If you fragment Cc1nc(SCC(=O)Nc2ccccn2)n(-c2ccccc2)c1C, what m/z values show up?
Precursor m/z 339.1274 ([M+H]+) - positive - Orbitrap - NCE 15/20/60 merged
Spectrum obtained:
- faint [<5%]: 107.0603 [C6H7N2+], 184.0995
- moderate [5-30%]: 135.0552 [C7H7N2O+], 144.0808, 217.0796 [C12H13N2S+], 339.1272 [C18H19N4OS+]
- intense [>30%]: 203.0638 [C11H11N2S+], 245.0745 [C13H13N2OS+]
